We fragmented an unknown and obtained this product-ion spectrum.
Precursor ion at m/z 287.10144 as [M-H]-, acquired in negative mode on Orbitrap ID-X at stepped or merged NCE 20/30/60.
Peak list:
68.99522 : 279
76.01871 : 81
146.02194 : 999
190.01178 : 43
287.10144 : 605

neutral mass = 288.1086
precursor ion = C13H14F3N2O2-
formula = C13H15F3N2O2
groups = amide; pyridine; trifluoromethyl
smiles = FC(F)(F)c1ccc(C(=O)NCC2CCCOC2)cn1
